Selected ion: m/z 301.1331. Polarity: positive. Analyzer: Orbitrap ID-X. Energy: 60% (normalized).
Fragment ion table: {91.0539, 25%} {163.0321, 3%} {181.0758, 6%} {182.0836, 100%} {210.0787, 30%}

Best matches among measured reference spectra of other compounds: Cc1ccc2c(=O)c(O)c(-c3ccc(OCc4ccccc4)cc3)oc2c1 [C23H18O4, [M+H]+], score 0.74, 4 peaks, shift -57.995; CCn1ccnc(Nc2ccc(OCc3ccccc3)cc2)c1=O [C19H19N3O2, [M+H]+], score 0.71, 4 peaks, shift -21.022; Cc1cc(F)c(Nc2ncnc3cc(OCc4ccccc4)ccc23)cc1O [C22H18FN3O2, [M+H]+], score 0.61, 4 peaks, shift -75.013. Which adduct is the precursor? [M+H]+. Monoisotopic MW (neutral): 300.1263. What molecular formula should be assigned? C20H16N2O. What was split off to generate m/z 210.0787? C7H7. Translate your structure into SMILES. c1cc(-c2nc3ccccc3[nH]2)ccc1OCc1ccccc1. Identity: 2-[4-(benzyloxy)phenyl]-1H-benzimidazole.
